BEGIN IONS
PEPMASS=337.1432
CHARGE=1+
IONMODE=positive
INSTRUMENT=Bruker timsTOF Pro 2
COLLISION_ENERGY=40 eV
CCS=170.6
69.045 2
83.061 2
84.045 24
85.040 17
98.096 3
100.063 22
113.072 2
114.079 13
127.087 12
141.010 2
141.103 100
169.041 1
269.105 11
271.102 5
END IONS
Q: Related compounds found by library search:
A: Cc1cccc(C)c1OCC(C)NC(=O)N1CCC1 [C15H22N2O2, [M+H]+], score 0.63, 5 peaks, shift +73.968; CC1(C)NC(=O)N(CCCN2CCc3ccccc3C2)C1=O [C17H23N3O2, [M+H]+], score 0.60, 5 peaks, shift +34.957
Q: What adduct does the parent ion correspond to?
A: [M+H]+
Q: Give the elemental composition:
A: C16H21ClN4O2
Q: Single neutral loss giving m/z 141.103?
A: C9H9ClN2O
Q: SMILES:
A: CC(Cn1ccnc1)NC(=O)NCC(C)Oc1ccccc1Cl
